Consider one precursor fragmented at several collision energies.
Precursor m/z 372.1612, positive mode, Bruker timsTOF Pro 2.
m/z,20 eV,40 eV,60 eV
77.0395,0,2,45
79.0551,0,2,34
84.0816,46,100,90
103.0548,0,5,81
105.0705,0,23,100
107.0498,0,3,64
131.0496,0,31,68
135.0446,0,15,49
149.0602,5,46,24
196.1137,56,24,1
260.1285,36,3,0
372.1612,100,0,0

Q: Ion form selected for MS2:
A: [M+H]+
Q: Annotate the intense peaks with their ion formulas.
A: 260.1285 C15H18NO3+, 196.1137 C11H15FNO+, 149.0602 C9H9O2+, 131.0496 C9H7O+, 84.0816 C5H10N+
Q: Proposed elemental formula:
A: C21H22FNO4
Q: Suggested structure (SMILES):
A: N1(C(=O)CCc2ccc(C(=O)O)cc2)CCC(Oc2ccc(F)cc2)CC1
